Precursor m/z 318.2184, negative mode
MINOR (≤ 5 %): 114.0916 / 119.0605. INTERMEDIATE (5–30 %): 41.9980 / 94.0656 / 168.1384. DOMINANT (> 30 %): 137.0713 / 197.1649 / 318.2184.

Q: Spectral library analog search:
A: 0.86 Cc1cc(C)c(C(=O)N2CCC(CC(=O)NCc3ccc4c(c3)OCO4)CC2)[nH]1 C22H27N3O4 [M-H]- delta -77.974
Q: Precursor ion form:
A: [M-H]-
Q: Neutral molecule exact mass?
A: 319.2260
Q: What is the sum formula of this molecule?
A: C18H29N3O2
Q: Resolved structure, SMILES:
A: CCCCNC(=O)CC1CCN(C(=O)c2[nH]c(C)cc2C)CC1
Q: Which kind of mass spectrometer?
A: Orbitrap ID-X
Q: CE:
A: stepped or merged NCE 20/45/60
